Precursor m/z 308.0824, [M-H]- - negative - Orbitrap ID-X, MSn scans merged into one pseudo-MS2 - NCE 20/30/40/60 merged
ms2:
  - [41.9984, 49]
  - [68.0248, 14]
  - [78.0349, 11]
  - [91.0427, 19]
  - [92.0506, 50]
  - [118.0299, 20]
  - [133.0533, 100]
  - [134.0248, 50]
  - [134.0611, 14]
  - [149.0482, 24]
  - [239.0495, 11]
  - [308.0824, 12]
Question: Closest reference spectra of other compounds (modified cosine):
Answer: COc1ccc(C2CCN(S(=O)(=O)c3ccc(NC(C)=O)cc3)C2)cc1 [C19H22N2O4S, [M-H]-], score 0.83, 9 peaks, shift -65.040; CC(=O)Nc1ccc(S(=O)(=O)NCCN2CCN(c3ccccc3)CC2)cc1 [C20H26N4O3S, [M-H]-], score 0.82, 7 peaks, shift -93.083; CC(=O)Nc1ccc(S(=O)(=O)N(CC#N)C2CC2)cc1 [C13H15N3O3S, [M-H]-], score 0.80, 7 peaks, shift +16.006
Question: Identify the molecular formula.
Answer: C12H15N5O3S
Question: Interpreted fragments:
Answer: 133.0533 C8H7NO-; 92.0506 C6H6N-; 41.9984 CNO-
Question: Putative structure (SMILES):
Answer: CC(=O)Nc1ccc(S(=O)(=O)NCCn2cncn2)cc1
